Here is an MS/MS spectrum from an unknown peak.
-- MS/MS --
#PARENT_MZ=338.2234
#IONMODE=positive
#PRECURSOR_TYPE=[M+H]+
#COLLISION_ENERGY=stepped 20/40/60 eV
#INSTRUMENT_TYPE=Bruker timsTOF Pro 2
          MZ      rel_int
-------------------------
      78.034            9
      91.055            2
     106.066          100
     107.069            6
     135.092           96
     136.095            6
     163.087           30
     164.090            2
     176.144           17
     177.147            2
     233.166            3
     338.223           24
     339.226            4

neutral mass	337.2154
precursor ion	C21H28N3O+
fragments	176.144 C12H18N+; 163.087 C9H11N2O+; 135.092 C8H11N2+; 106.066 C7H8N+; 78.034 C5H4N+
diagnostic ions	91.055 = benzyl/tropylium
formula	C21H27N3O
rdbe	10
groups	amide, secondary amine, benzene ring, pyridine, piperidine
smiles	CC(NCC(=O)N1CCC(Cc2ccccc2)CC1)c1ccccn1
